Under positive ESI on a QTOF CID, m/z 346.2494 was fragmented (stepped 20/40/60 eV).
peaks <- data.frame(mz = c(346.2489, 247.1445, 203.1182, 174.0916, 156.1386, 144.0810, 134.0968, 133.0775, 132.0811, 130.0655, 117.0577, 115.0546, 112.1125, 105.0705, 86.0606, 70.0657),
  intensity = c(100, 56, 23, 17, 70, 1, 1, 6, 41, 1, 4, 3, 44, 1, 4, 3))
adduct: [M+H]+
neutral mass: 345.2416
formula: C20H31N3O2
fragments: 247.1445 C14H19N2O2+, 156.1386 C9H18NO+, 112.1125 C7H14N+
smiles: CC(=O)Nc1cccc2c1CCN(CC(O)CN1CCC(C)CC1)C2
